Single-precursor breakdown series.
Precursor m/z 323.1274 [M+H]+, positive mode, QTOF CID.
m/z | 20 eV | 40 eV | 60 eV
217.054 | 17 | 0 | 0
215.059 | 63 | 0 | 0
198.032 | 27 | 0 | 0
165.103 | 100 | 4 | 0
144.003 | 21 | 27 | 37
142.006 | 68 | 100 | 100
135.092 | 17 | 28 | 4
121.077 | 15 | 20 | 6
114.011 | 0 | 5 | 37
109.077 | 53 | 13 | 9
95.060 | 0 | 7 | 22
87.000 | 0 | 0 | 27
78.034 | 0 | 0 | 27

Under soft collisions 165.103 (C9H13N2O+) leads; under hard collisions 142.006 (C6H5ClNO+) leads.
{"fragments": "215.059 C9H12ClN2O2+, 198.032 C9H9ClNO2+, 165.103 C9H13N2O+, 142.006 C6H5ClNO+, 135.092 C8H11N2+, 121.077 C7H9N2+, 114.011 C5H5ClN+, 109.077 C6H9N2+", "formula": "C15H19ClN4O2", "smiles": "Cn1cc(C2CC(NC(=O)c3cc(Cl)cn3C)CCO2)cn1", "name": "4-chloro-1-methyl-N-[2-(1-methyl-1H-pyrazol-4-yl)oxan-4-yl]-1H-pyrrole-2-carboxamide"}
